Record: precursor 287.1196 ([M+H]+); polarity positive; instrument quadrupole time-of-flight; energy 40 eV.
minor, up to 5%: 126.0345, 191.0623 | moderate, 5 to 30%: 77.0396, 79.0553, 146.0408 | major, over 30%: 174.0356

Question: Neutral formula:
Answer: C16H15FN2O2
Question: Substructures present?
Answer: amide, alcohol, benzene ring, pyridine, aryl fluoride
Question: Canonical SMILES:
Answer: c1(C(=O)NC2C=CC(CO)C2)cc(F)cc2cccnc12
Question: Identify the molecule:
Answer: 6-fluoro-N-[(1S,4R)-4-(hydroxymethyl)cyclopent-2-en-1-yl]quinoline-8-carboxamide
